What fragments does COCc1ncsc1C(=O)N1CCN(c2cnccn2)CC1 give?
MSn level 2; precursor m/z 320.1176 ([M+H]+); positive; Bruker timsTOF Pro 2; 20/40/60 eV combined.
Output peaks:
below 5%: m/z 161.083 [C8H9N4+]; 156.012 [C6H6NO2S+]; 149.085; 79.030 [C4H3N2+]
5-30%: m/z 98.006 [C4H4NS+]; 148.087 [C8H10N3+]; 162.090; 70.996; 189.078 [C9H9N4O+]
above 30% of base peak: m/z 126.001 [C5H4NOS+]; 288.092 [C13H14N5OS+]
